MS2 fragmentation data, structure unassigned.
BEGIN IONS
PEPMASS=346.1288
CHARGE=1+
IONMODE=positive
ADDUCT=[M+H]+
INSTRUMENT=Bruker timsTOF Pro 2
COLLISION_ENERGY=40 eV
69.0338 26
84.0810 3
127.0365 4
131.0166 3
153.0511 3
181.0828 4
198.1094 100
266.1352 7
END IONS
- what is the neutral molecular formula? C16H21F2NO3S
- 2D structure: C1(c2ccc(F)c(F)c2)CCN(C(=O)C(C)CS(C)(=O)=O)CC1
- Which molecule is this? 1-[4-(3,4-difluorophenyl)piperidin-1-yl]-3-methanesulfonyl-2-methylpropan-1-one
